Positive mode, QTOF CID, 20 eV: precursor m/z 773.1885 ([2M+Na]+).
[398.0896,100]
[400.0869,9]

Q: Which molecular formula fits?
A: C16H17N5O4S
